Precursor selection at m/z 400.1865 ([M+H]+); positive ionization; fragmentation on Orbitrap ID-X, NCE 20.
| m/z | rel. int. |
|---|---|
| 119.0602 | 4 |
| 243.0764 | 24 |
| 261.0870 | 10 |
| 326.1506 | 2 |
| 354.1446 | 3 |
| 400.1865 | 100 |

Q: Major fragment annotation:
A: 261.0870 C13H13N2O4+; 243.0764 C13H11N2O3+
Q: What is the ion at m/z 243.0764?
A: C13H11N2O3+
Q: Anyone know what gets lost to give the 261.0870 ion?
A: C8H13NO
Q: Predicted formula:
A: C21H25N3O5
Q: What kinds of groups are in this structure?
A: ester; amide; methoxy; benzene ring; piperidine
Q: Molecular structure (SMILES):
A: c1cc(-n2nc(C(=O)N3CCC(C(=O)OCC)CC3)c(OC)cc2=O)ccc1C
